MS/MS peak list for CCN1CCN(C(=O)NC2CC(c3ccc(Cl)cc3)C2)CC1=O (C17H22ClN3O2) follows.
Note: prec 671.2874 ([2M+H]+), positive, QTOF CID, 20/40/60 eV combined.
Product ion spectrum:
101.1082; 0.08 [C5H13N2+]
127.0874; 0.28 [C6H11N2O+]
129.0707; 0.05 [C10H9+]
129.1029; 0.39 [C6H13N2O+]
130.0785; 0.05 [C10H10+]
165.0473; 0.28 [C10H10Cl+]
172.1092; 0.08 [C7H14N3O2+]
336.1482; 1.00 [C17H23ClN3O2+]
